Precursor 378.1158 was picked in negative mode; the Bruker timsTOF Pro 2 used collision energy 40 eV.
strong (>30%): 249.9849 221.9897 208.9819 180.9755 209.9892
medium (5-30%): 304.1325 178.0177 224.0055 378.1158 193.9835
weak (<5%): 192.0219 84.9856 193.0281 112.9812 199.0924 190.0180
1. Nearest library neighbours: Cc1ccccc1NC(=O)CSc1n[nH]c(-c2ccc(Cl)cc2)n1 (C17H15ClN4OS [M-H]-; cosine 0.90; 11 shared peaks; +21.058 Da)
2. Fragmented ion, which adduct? [M-H]-
3. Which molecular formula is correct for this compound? C17H22ClN5OS
4. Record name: 2-{[5-(4-chlorophenyl)-4H-1,2,4-triazol-3-yl]sulfanyl}-N-(1-ethylpiperidin-4-yl)acetamide
5. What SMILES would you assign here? CCN1CCC(NC(=O)CSc2nnc(-c3ccc(Cl)cc3)[nH]2)CC1
